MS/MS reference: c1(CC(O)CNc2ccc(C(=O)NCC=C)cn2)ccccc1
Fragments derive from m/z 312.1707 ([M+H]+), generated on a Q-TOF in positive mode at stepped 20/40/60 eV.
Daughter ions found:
strong (>30%): 91.0544 [C7H7+] 190.0981 [C10H12N3O+] 294.1607 [C18H20N3O+] 312.1713 [C18H22N3O2+]
medium (5-30%): 78.0341 [C5H4N+] 115.0545 [C9H7+] 117.0703 [C9H9+] 133.0402 [C7H5N2O+] 135.0559 [C7H7N2O+] 178.0982 [C9H12N3O+] 202.0980 [C11H12N3O+]
weak (<5%): 106.0530 [C6H6N2+] 121.0401 [C6H5N2O+] 147.0556 [C8H7N2O+] 211.1231 [C14H15N2+]
CCS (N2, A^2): 183.5
